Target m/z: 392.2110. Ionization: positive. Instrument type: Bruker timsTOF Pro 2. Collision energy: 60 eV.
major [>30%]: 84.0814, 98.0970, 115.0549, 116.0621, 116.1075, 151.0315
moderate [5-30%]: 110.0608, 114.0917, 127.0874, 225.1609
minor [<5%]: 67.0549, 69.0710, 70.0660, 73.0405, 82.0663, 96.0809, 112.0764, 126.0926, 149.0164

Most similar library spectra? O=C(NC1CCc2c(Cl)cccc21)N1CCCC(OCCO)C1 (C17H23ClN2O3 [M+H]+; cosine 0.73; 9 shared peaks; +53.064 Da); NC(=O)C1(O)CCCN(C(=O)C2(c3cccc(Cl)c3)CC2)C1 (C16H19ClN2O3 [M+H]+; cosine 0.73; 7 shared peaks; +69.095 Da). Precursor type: [M+H]+. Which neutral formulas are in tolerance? C17H23F2N9 (-1.9 ppm), C12H32ClFN7O2P (+2.4 ppm), C21H30ClN3O2 (+2.7 ppm); 62 CHNOPSFCl formulas within 10 ppm. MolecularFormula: C21H30ClN3O2. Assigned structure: c1ccc2c(c1Cl)CCC2NC(=O)N1CCC(OCCN2CCCC2)CC1.
